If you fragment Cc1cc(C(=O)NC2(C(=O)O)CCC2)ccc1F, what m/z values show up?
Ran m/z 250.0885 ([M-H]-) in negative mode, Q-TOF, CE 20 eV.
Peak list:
109.0460=0.10; 151.0560=0.03; 163.0442=0.06; 178.0673=0.93
206.0988=0.28; 222.0575=0.32; 250.0889=1.00
